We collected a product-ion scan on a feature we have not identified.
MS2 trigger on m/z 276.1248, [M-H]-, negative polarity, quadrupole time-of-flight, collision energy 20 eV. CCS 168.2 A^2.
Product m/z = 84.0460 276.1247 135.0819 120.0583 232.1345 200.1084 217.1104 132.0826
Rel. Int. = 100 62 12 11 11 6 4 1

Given [M-H]-, one obtains M = 276.1248 + 1.0073 = 277.1321 Da.
16 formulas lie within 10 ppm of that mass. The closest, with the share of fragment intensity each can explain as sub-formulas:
C15H19NO4 +2.4 ppm, 97%
C9H20N5O3P +6.1 ppm, 92%
C13H16FN5O -6.5 ppm, 92%
C8H16FN7O3 +8.0 ppm, 89%
Formula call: C15H19NO4 | +2.4 ppm | RDBE 7
Top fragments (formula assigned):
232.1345 C14H18NO2-, loss of carbon dioxide (CO2)
217.1104 C13H15NO2-, loss of C2H3O2
200.1084 C13H14NO-, loss of C2H4O3
135.0819 C9H11O-, loss of C6H7NO3
120.0583 C8H8O-, loss of C7H10NO3
84.0460 C4H6NO-, loss of C11H12O3
Observed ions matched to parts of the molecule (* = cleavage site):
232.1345 *C1(C(=O)NCCc2cc(C)ccc2OC)CC1
200.1084 *c1ccc(C)cc1CCNC(=O)C1(*)CC1
135.0819 *Cc1cc(C)ccc1OC
120.0583 *c1cc(C)ccc1OC
We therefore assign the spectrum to COc1ccc(C)cc1CCNC(=O)C1(C(=O)O)CC1, a compound of formula C15H19NO4.
